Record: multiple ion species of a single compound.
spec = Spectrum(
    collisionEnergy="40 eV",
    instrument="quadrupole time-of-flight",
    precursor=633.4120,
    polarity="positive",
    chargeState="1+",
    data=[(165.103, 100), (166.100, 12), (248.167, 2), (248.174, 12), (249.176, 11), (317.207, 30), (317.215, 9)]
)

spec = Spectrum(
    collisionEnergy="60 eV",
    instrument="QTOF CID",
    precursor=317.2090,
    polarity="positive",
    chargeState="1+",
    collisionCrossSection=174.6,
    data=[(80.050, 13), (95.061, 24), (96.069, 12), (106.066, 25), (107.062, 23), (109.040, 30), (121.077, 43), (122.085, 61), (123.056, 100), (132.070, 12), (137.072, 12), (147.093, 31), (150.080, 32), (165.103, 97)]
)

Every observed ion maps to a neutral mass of 316.2024 from 633.4120 as [2M+H]+; 316.2017 from 317.2090 as [M+H]+.
1. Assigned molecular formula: C16H24N6O
2. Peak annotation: from the [2M+H]+ precursor, 317.207 C16H25N6O+; 248.174 C14H22N3O+; 165.103 C9H13N2O+
3. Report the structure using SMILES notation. O=C(c1cn(C)nc1C(C)(C)C)N1CCCC(n2ccnn2)C1
4. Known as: 1-(3-tert-butyl-1-methyl-1H-pyrazole-4-carbonyl)-3-(1H-1,2,3-triazol-1-yl)piperidine
